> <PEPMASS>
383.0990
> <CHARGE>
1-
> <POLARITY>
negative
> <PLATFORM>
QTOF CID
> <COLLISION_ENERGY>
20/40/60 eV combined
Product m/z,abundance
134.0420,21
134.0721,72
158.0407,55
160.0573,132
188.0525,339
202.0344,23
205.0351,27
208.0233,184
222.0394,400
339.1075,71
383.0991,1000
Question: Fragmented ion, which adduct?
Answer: [M-H]-
Question: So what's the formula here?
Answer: C19H17FN4O2S
Question: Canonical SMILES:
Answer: Cc1sc(=O)n(CC(=O)Nc2ccc(C3CC3)nn2)c1-c1ccc(F)cc1
